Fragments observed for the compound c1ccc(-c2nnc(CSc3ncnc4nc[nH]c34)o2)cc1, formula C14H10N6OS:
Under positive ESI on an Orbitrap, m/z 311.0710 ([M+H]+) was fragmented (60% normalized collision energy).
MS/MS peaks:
moderate	95.0489; 119.0350; 121.0506; 134.0585
major	103.0539; 105.0332; 161.0456; 165.0228
